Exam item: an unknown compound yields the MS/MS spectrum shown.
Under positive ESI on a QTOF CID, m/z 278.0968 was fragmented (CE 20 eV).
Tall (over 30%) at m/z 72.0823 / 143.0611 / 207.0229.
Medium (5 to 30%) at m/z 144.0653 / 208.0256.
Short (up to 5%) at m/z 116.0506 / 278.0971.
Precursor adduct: [M+H]+. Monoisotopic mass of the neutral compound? 277.0885. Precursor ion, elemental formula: C13H16N3O2S+. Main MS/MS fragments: 207.0229 C9H7N2O2S+; 143.0611 C9H7N2+; 72.0823 C4H10N+. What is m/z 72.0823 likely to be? C4H10N+. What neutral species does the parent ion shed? C4H9N (pyrrolidine) to 207.0229. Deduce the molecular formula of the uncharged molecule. C13H15N3O2S. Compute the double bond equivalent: 8. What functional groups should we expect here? aniline nitrogen, sulfonamide, benzene ring, pyridine, pyrrolidine. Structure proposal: O=S(=O)(Nc1cccc2cccnc12)N1CCCC1.
